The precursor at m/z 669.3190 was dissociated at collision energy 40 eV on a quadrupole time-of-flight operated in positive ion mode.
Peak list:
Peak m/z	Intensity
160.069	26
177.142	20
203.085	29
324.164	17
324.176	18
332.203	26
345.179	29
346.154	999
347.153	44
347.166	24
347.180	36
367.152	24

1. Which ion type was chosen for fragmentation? [2M+Na]+
2. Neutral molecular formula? C19H21N3O2
3. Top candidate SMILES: COCCN(Cc1ccccn1)C(=O)c1cn(C)c2ccccc12
